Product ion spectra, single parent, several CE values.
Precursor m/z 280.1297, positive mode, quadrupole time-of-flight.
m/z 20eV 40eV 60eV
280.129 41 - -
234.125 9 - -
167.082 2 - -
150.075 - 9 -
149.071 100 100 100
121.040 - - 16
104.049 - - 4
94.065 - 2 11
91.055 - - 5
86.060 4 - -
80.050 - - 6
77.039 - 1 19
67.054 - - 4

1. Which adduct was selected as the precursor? [M+H]+
2. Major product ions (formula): 149.071 C8H9N2O+; 121.040 C6H5N2O+
3. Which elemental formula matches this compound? C13H17N3O4
4. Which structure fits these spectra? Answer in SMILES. C(=O)(O)C1CN(C(=O)c2n[nH]c3c2CCCC3)CCO1
